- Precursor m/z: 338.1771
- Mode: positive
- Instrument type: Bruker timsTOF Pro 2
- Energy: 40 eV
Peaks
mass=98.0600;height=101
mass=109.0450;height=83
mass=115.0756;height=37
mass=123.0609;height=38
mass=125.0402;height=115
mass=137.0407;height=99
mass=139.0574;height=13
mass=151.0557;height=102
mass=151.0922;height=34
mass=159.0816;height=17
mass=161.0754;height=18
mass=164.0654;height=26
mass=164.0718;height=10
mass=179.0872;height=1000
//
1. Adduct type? [M+H]+
2. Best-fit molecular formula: C18H24FNO4
3. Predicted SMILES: COC1(C(=O)NC2CC(C)(C)Oc3cc(F)ccc32)CCOCC1
